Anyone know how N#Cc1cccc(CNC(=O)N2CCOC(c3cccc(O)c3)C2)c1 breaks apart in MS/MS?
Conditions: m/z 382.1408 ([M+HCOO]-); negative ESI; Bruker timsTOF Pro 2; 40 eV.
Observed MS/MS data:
s [above 30% of base peak]: 121.0292 [C7H5O2-] 148.0766 [C9H10NO-] 178.0874 [C10H12NO2-]
m [5-30%]: 135.0449 [C8H7O2-] 146.0611 [C9H8NO-] 157.0410 [C9H5N2O-]
w [below 5%]: 102.0335 [C7H4N-] 106.0419 107.0493 [C7H7O-] 123.0451 [C7H7O2-] 133.0516 204.0651 [C11H10NO3-]
